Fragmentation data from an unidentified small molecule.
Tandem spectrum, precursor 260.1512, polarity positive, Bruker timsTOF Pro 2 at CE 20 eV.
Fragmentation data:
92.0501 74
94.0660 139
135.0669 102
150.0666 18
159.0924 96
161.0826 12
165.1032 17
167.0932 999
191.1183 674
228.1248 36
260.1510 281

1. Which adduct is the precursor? [M+H]+
2. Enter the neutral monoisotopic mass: 259.1433
3. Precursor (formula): C13H18N5O+
4. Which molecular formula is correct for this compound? C13H17N5O
5. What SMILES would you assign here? COC1CC(c2ncn[nH]2)N(Cc2cccnc2)C1
